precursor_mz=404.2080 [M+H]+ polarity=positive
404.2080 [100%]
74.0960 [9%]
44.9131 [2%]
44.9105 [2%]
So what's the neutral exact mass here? 403.2008. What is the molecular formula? C23H25N5O2. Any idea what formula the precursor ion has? C23H26N5O2+. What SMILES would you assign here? Cc1cc(C)c(N2CC(C(=O)NCc3ccnc(-n4ccnc4)c3)CC2=O)c(C)c1. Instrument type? Orbitrap ID-X. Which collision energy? 20% (normalized).
